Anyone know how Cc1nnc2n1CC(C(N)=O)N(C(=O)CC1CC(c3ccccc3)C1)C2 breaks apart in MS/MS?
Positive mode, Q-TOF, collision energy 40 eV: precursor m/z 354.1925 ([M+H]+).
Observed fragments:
>30%: [91.0548 / 96.0561 / 137.0831 / 182.1047]
5-30%: [87.0555 / 111.0672 / 131.0861 / 145.1017 / 155.0847 / 165.0786 / 200.1190 / 233.1039 / 259.1446 / 309.1714 / 354.1926]
CCS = 183.0
